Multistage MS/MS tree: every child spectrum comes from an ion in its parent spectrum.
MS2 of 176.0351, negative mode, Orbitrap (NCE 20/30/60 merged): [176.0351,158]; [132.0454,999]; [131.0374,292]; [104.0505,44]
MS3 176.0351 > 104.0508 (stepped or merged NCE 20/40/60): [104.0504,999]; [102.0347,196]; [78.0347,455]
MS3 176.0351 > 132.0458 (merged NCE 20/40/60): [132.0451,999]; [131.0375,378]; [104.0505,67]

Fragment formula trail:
C9H6NO3- -(C2O3)-> C7H6N-
C9H6NO3- -(CO2)-> C8H6NO-
What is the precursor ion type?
[M-H]-
Assigned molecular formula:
C9H7NO3
SMILES:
O=C(O)c1c[nH]c2cc(O)ccc12
